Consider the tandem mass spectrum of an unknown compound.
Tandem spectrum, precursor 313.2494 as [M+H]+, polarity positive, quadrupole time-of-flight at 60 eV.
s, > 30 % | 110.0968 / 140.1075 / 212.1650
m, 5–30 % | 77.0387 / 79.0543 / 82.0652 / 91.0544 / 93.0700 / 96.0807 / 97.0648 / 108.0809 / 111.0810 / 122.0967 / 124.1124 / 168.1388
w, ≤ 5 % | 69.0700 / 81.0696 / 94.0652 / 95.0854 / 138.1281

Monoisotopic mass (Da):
312.2413
Formula, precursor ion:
C17H33N2O3+
Major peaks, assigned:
212.1650 C12H22NO2+; 168.1388 C10H18NO+; 140.1075 C8H14NO+; 110.0968 C7H12N+; 97.0648 C6H9O+
m/z 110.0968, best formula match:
C7H12N+
What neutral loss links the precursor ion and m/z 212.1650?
C5H11NO
Molecular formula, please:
C17H32N2O3
What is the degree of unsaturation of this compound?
3
Which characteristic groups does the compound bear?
amide; alcohol; tertiary amine; piperidine
Structure, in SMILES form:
CCOC1CC(O)C12CCN(C(C)C(=O)N(C)C(C)C)CC2
